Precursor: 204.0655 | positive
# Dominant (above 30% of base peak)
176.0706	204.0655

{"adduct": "[M+H]+", "neutral_mass": "203.0582", "formula": "C11H9NO3", "smiles": "COc1nc(C(=O)O)cc2ccccc12", "instrument": "Orbitrap ID-X", "collision_energy": "NCE 20"}
